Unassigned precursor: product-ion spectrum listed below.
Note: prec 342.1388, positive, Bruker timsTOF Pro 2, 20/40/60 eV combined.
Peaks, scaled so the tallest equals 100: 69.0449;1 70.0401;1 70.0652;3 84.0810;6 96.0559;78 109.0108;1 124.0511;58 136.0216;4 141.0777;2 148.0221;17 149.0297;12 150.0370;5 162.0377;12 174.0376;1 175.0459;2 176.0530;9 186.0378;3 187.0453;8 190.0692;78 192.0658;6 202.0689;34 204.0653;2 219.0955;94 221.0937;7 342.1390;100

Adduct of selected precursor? [M+H]+. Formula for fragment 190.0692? C11H12NS+. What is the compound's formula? C17H19N5OS. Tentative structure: O=C(CCc1nnc[nH]1)N1CCCC(c2nc3ccccc3s2)C1.
